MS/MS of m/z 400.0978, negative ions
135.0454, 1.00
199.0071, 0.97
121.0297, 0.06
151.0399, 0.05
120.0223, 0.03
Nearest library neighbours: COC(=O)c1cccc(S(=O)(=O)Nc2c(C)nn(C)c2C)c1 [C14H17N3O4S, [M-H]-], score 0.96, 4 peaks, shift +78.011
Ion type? [M-H]-
Chemical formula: C19H19N3O5S
Candidate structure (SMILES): COC(=O)c1cccc(S(=O)(=O)Nc2c(C)n(C)n(-c3ccccc3)c2=O)c1
Name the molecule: methyl 3-[(1,5-dimethyl-3-oxo-2-phenyl-2,3-dihydro-1H-pyrazol-4-yl)sulfamoyl]benzoate
Instrument: Bruker timsTOF Pro 2
Collision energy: 40 eV
CCS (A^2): 195.5
